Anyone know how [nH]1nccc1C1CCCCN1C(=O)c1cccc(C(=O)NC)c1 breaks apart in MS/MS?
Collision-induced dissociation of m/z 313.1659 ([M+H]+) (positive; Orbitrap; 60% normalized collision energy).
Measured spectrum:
Product m/z;rel. int.
65.0383;0.08
75.0227;0.02
79.0539;0.03
80.0493;0.02
81.0444;0.11
93.0332;0.02
95.0490;0.02
103.0177;0.08
105.0332;0.06
106.0649;1.00
107.0602;0.05
111.0439;0.04
121.0760;0.03
133.0283;0.15
133.0759;0.04
134.0599;0.30
135.0915;0.11
148.0393;0.04
152.0705;0.09
162.0550;0.47
